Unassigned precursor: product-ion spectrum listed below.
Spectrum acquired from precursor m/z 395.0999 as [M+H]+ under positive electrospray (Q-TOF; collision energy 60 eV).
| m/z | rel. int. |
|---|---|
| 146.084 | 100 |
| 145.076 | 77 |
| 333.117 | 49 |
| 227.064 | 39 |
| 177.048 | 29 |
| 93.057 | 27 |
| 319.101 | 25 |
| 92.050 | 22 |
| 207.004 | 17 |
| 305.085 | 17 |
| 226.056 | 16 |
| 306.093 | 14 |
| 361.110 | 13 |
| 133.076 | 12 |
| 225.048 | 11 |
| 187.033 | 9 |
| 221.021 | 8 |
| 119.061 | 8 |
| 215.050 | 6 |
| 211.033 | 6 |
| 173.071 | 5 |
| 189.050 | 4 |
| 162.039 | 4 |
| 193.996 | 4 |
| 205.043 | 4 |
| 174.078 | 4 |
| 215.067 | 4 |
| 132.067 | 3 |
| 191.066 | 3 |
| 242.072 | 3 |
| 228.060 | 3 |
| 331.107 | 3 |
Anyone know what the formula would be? C20H18N4OS2
Which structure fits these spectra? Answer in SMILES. Cc1ccc2nc(CSc3ncnc4sc5c(c34)CCCC5)cc(=O)n2c1
